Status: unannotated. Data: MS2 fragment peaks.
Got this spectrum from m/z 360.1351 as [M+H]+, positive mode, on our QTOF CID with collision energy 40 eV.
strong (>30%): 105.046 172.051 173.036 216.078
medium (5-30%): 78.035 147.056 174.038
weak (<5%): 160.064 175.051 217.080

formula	C21H17N3O3
groups	amide; benzene ring; pyridine; pyrimidine
smiles	O=C(NCCOc1ccc2ccccc2c1)c1cnc2ccccn2c1=O
